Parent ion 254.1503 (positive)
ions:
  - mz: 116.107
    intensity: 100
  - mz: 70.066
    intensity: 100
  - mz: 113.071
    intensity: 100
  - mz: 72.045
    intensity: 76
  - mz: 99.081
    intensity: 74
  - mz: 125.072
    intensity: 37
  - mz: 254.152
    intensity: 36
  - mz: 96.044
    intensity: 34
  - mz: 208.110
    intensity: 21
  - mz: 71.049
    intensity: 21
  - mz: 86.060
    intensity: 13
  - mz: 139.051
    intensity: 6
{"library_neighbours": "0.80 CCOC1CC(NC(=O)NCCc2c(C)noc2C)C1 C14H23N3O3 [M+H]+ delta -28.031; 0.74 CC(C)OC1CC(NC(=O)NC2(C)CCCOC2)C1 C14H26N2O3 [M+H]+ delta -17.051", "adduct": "[M+H]+", "formula": "C12H19N3O3", "rdbe": "5", "smiles": "CCOC1CC(NC(=O)Nc2c(C)noc2C)C1", "instrument": "Bruker timsTOF Pro 2", "collision_energy": "20 eV", "ccs": "159.1"}
